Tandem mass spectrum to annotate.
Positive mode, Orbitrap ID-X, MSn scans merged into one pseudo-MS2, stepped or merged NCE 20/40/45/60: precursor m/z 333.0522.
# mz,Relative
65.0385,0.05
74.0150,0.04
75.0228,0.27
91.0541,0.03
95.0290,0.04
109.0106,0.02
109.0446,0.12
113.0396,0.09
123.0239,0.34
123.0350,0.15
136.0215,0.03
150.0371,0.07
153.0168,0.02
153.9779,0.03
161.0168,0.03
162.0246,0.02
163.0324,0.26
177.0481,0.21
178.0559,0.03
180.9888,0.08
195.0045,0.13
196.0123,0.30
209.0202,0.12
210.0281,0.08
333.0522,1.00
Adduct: [M+H]+
Neutral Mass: 332.0453
Precursor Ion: C16H14FN2OS2+
Fragments: 196.0123 C8H8N2S2+; 123.0239 C7H4FO+; 75.0228 C6H3+
Diagnostic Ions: 109.0446 = fluorobenzyl
Formula: C16H13FN2OS2
Rdbe: 11
Groups: ketone, thioether, benzene ring, thiophene, pyrimidine, aryl fluoride
Smiles: c12ncnc(SCC(=O)c3ccccc3F)c1c(C)c(C)s2
